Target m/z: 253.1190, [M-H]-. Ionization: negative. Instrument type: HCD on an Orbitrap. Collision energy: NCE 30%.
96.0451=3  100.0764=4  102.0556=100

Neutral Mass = 254.1267
Formula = C12H18N2O4
Precursor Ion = C12H17N2O4-
Fragments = 102.0556 C4H8NO2-, 100.0764 C5H10NO-, 96.0451 C5H6NO-
Groups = carboxylic acid; amide
Smiles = Cc1noc(C)c1CCC(=O)N(C)C(C)C(=O)O
